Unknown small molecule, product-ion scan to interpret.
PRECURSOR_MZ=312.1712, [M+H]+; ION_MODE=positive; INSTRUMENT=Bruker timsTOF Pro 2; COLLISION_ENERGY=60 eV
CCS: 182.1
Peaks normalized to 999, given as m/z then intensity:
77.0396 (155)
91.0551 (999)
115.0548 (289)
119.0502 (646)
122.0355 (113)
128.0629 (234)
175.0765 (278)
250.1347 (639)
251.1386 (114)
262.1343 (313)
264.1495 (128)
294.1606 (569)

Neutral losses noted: H2O (water) to 294.1606. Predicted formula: C18H21N3O2. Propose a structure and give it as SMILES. O=C(Nc1cc2n(n1)CCCC2)c1cccc(C2CCOC2)c1.
